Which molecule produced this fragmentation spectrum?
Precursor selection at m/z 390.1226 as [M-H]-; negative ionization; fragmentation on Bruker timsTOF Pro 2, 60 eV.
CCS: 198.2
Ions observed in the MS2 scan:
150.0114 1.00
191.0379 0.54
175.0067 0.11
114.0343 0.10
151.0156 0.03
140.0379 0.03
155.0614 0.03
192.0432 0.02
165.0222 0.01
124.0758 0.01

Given [M-H]-, one obtains M = 390.1226 + 1.0073 = 391.1299 Da.
128 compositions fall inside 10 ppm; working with C19H22ClN3O4 (0.0 ppm; RDBE 10).
Interpretation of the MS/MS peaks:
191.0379 C10H8ClN2-, loss of C9H13NO4
175.0067 C9H4ClN2-, loss of C10H17NO4
Likely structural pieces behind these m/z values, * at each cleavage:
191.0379 *c1cn(-c2ccc(Cl)cc2)nc1C
175.0067 *c1cn(-c2ccc(Cl)cc2)nc1*
Candidate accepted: Cc1nn(-c2ccc(Cl)cc2)cc1C(=O)N(CCC(=O)O)CC1CCCO1, C19H22ClN3O4.
